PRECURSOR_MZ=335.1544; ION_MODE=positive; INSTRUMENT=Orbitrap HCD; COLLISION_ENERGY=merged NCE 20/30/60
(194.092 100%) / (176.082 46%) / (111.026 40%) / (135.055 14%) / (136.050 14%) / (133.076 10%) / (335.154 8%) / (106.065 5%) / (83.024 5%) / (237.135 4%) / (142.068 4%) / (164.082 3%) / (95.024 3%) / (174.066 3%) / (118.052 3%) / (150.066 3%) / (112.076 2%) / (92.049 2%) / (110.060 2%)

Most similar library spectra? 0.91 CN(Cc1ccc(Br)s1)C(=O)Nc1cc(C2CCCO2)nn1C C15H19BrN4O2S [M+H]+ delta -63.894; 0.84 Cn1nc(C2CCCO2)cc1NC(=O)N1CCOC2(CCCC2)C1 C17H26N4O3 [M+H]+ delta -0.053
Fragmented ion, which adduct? [M+H]+
Formulas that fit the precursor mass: C11H25F3N4S2 (-0.4 ppm), C16H22N4O2S (+2.3 ppm), C13H20F6N2O (-2.6 ppm), C14H24FN2O4P (+4.0 ppm); 25 CHNOPSFCl formulas within 5 ppm
Give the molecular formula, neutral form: C16H22N4O2S
Q: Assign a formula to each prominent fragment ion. 194.092 C9H12N3O2+, 176.082 C9H10N3O+, 136.050 C6H6N3O+, 135.055 C7H7N2O+, 111.026 C6H7S+
Index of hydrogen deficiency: 8
What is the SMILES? Cc1ccc(CN(C)C(=O)Nc2cc(C3CCCO3)nn2C)s1
